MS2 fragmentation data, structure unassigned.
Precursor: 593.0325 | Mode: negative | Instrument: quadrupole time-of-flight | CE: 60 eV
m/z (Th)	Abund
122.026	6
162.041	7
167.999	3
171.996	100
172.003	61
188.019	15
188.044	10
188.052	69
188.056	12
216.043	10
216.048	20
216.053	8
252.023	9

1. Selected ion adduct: [2M-H]-
2. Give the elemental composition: C13H9ClFNO4
3. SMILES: O=C(O)c1ccc(CNC(=O)c2cccc(F)c2Cl)o1
4. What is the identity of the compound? 5-{[(2-chloro-3-fluorophenyl)formamido]methyl}furan-2-carboxylic acid
